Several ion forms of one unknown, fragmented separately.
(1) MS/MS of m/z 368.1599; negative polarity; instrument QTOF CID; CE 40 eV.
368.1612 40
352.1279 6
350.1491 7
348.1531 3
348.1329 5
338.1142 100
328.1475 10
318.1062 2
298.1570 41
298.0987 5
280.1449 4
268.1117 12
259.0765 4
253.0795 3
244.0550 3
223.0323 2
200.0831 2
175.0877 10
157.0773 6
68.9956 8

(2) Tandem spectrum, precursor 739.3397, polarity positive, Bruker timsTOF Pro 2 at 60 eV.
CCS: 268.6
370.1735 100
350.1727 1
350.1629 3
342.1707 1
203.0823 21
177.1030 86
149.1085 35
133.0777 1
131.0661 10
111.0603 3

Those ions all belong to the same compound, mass 369.1672 from 368.1599 as [M-H]-, 369.1662 from 739.3397 as [2M+H]+.
{"formula": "C18H22F3N3O2", "fragments": "from the [2M+H]+ precursor, 370.1735 C18H23F3N3O2+, 131.0661 C7H9F2+, 111.0603 C7H8F+", "smiles": "CC1C(=O)Nc2cc(C(=O)NC(C3CCCC3)C(F)(F)F)ccc2N1C"}
